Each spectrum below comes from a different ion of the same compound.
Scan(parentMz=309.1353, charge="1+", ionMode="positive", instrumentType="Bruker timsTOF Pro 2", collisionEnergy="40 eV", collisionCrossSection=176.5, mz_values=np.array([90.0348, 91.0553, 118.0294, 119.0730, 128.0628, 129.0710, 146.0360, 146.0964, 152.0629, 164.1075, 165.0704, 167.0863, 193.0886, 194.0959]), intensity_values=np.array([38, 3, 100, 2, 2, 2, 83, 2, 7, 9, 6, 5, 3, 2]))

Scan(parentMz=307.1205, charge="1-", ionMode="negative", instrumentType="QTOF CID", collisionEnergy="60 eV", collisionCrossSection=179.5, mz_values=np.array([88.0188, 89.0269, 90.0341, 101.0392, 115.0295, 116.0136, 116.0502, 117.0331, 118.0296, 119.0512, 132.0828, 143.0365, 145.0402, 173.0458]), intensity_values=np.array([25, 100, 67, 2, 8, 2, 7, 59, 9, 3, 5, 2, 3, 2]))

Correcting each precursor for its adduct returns 308.1280 from 309.1353 as [M+H]+; 308.1278 from 307.1205 as [M-H]-.
Based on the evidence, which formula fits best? C17H16N4O2. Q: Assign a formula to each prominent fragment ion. from the [M+H]+ precursor, 164.1075 C10H14NO+; 146.0360 C7H4N3O+; 91.0553 C7H7+. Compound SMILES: O=C(c1ccc2[nH]nnc2c1)N1CCOC(c2ccccc2)C1.
